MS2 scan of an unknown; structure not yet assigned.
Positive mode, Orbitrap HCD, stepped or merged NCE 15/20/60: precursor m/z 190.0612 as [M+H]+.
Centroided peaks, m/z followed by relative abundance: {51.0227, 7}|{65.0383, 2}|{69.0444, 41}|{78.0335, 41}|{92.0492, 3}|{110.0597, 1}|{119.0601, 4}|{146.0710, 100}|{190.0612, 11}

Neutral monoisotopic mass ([M+H]+): 190.0612 - 1.0073 = 189.0539 Da
At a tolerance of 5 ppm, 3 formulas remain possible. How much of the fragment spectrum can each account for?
C9H7N3O2 +0.5 ppm, 100%
C6H11ClF3N +3.8 ppm, 0%
C4H10F3N3S -4.4 ppm, 1%
For C9H7N3O2, m/z 146.0710 corresponds to C8H8N3+; C4H10F3N3S offers no such fragment.
C9H7N3O2 explains the most fragment signal, so it is taken as the formula (+0.5 ppm, 8 rings plus double bonds).
Observed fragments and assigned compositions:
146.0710 C8H8N3+, loss of carbon dioxide (CO2)
78.0335 C5H4N+, loss of C4H4N2O2
69.0444 C3H5N2+, loss of C6H3NO2
Cleavage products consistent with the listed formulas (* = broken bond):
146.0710 *c1cc(-n2ccnc2)ccn1
78.0335 *c1ccnc(*)c1
69.0444 *n1ccnc1
Compound: OC(=O)c1cc(-n2ccnc2)ccn1; Formula: C9H7N3O2
